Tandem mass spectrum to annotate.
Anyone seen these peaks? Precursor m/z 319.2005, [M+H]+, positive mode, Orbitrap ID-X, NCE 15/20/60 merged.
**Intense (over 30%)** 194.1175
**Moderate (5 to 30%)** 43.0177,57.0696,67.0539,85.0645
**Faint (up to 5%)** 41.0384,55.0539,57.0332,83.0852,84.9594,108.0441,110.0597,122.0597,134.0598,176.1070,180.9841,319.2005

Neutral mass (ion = [M+H]+): 319.2005 - 1.0073 = 318.1932 Da.
How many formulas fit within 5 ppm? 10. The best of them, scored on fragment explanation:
C12H27N6O2P -0.3 ppm, 93%
C13H27ClN6O -0.8 ppm, 92%
C11H23FN8O2 +1.3 ppm, 93%
C8H24F2N8O3 -2.3 ppm, 63%
C18H26N2O3 -3.5 ppm, 98%
Highest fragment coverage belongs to C18H26N2O3, which deviates by -3.5 ppm and has RDBE 7.
What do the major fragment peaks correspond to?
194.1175 C11H16NO2+, loss of C7H11NO
85.0645 C5H9O+, loss of C13H18N2O2
67.0539 C5H7+, loss of C13H20N2O3
57.0696 C4H9+, loss of C14H18N2O3; butyl cation
43.0177 C2H3O+, loss of C16H24N2O2
Fragment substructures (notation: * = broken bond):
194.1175 *Nc1ccccc1OCC1CCCO1
85.0645 *CC1CCCO1
67.0539 *CCCCC*
The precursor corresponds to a C18H26N2O3 species with structure O=C(Nc1ccccc1OCC1CCCO1)NC1CCCCC1.
